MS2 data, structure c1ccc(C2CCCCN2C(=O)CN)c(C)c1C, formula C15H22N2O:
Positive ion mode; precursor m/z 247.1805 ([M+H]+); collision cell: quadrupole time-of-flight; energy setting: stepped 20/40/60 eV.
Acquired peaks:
{"peaks": [[91.0546, 13], [117.0706, 5], [119.0863, 68], [128.0627, 7], [129.0705, 8], [130.0782, 6], [143.0863, 11], [145.1019, 14], [158.1097, 7], [173.1330, 72], [190.1594, 100], [247.1811, 15]]}
CCS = 158.3
